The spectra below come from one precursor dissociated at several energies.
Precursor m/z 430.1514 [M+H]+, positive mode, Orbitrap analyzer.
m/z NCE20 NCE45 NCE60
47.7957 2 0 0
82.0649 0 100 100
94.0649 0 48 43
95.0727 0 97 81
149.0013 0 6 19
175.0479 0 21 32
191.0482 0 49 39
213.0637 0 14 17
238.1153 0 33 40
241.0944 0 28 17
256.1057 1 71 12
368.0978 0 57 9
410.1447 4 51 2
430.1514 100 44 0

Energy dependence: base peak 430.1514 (C18H23F3N5O2S+) at low CE -> 82.0649 (C5H8N+) at high CE.
Note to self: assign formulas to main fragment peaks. 410.1447 C18H22F2N5O2S+; 256.1057 C12H13F3N3+; 241.0944 C12H12F3N2+; 238.1153 C12H14F2N3+; 213.0637 C10H8F3N2+; 175.0479 C7H6F3N2+; 94.0649 C6H8N+; 82.0649 C5H8N+
Formula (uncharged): C18H22F3N5O2S
Resolved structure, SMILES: CC(C)n1cnc(S(=O)(=O)N2CCC3CN(c4ccc(C(F)(F)F)cn4)CC32)c1
